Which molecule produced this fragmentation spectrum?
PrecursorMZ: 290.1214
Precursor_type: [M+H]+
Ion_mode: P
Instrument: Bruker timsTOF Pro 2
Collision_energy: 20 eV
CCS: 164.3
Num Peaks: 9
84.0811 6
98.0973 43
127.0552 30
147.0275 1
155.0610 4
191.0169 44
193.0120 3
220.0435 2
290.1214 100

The [M+H]+ assignment implies a neutral mass of 290.1214 - 1.0073 = 289.1141 Da.
Taking C16H19NO2S from the 27 candidates at 10 ppm (+1.6 ppm error, RDBE 8).
The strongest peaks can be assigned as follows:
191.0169 C10H7O2S+, loss of C6H13N
127.0552 C10H7+, loss of C6H13NO2S
98.0973 C6H12N+, loss of C10H8O2S
84.0811 C5H10N+, loss of C11H10O2S; tetrahydropyridinium (piperidine type)
Substructures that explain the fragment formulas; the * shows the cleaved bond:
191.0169 *S(=O)(=O)c1ccc2ccccc2c1
127.0552 *c1ccc2ccccc2c1
98.0973 *N1CCCC(C)C1
84.0811 *C1CCCN(*)C1
Assigned: 3-methyl-1-(naphthalene-2-sulfonyl)piperidine / C16H19NO2S / c1cc(S(=O)(=O)N2CCCC(C)C2)cc2ccccc12
